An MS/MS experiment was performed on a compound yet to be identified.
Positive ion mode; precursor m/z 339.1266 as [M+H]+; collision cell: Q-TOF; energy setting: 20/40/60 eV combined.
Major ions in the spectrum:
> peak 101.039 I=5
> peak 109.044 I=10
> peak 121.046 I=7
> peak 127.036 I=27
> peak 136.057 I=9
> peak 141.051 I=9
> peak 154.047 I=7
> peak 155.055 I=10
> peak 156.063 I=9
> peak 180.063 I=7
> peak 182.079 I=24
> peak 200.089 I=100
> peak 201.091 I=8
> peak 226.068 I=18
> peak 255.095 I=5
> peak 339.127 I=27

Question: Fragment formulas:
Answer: 226.068 C11H10F2NO2+; 200.089 C10H12F2NO+; 182.079 C10H10F2N+; 156.063 C8H8F2N+; 155.055 C5H7N4O2+; 141.051 C8H7F2+; 127.036 C7H5F2+; 109.044 C7H6F+
Question: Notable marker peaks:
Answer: 109.044 = fluorobenzyl
Question: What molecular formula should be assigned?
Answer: C15H16F2N4O3
Question: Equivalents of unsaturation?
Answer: 9
Question: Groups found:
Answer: urea, benzene ring, morpholine, aryl fluoride
Question: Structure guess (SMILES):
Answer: Cc1nonc1CNC(=O)N1CCOC(c2ccc(F)cc2F)C1
